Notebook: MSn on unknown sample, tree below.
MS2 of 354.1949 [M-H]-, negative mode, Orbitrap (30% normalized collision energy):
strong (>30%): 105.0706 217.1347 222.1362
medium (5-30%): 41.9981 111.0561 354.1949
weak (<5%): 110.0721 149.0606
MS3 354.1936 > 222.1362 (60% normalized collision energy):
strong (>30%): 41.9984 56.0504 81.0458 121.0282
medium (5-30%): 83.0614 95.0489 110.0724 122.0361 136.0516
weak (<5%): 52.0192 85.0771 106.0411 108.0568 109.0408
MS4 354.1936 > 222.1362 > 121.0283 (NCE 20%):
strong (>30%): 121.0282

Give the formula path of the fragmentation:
C19H24N5O2- -(C9H8O)-> C10H16N5O- -(C5H13N2)-> C5H3N3O-
Question: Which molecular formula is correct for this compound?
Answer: C19H25N5O2
Question: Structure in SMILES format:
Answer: Cc1ccc(CC(=O)N2CCN(C(=O)Nc3cc(C)nn3C)CC2)cc1
